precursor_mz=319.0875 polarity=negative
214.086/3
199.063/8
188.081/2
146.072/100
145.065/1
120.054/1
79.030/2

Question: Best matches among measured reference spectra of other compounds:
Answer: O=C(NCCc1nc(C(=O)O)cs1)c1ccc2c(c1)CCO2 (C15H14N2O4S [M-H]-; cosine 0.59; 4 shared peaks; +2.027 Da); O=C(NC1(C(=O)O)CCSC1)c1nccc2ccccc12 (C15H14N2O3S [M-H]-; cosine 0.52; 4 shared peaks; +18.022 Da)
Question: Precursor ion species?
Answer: [M-H]-
Question: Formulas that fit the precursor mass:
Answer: C14H16N4O3S (+1.5 ppm), C14H14ClFN6 (-1.5 ppm), C10H21FO8S (+2.1 ppm), C10H12N10OS (+9.8 ppm); 74 CHNOPSFCl formulas within 10 ppm
Question: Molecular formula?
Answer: C14H16N4O3S
Question: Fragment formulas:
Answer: 199.063 C10H7N4O-; 146.072 C8H8N3-
Question: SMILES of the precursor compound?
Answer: Cc1nn(C)c2ncc(C(=O)NC3(C(=O)O)CCSC3)cc12
Question: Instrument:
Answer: Bruker timsTOF Pro 2
Question: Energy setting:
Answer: 60 eV
Question: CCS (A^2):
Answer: 180.8
